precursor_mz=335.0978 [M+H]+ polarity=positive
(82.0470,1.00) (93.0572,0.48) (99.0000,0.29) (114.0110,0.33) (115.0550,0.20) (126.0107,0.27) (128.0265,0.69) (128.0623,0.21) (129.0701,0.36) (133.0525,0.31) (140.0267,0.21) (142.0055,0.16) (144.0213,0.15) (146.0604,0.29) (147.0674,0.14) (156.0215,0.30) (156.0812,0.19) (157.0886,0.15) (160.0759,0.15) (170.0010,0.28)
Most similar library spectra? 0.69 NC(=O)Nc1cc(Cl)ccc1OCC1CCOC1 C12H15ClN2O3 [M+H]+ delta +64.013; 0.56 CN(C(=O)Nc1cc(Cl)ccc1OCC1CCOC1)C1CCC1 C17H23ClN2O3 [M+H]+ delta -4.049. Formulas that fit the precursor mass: C16H21Cl2FO2 (+0.8 ppm), C14H17ClF2N2O3 (+2.8 ppm), C18H14N4OS (+5.1 ppm), C10H15F5N4OS (+5.5 ppm), C11H21ClF2N2O3S (-7.3 ppm); 91 CHNOPSFCl formulas within 10 ppm. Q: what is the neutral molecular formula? C14H17ClF2N2O3. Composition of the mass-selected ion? C14H18ClF2N2O3+. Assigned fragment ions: 156.0215 C7H7ClNO+; 146.0604 C9H8NO+; 129.0701 C10H9+; 128.0623 C10H8+; 128.0265 C6H7ClN+; 126.0107 C6H5ClN+; 114.0110 C5H5ClN+; 82.0470 C2H6F2N+. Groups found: urea; benzene ring; aryl chloride. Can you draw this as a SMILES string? O=C(NCC(F)F)Nc1cc(Cl)ccc1OCC1CCOC1. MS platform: Bruker timsTOF Pro 2. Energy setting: 60 eV. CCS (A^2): 167.7.
